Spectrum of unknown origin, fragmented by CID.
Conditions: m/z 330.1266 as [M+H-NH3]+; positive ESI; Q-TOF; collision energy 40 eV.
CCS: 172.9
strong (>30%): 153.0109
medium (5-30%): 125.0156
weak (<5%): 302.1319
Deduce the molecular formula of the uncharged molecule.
C19H23ClN2O2
In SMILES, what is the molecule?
Cc1ccc(C(=O)NC2(C(N)=O)C3CC4CC(C3)CC2C4)c(Cl)c1
Substance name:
2-(2-chloro-4-methylbenzamido)adamantane-2-carboxamide
